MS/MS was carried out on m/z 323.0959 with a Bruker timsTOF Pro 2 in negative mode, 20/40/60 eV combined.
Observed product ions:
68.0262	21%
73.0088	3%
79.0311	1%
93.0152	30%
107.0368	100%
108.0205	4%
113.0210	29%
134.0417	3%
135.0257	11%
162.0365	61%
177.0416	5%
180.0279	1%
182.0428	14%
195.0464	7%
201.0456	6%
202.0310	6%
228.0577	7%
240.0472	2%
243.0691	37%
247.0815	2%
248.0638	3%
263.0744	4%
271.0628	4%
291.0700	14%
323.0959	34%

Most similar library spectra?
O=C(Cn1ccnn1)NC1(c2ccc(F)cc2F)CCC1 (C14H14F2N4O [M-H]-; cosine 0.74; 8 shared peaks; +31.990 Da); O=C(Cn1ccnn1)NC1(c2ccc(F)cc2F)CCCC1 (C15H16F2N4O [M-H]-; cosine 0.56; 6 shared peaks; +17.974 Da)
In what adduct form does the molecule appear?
[M-H]-
Composition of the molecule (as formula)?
C14H14F2N4O3
What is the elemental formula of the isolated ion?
C14H13F2N4O3-
Name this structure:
methyl 2-(2,5-difluorophenyl)-2-[2-(1H-1,2,4-triazol-1-yl)acetamido]propanoate
Canonical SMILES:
COC(=O)C(C)(NC(=O)Cn1cncn1)c1cc(F)ccc1F
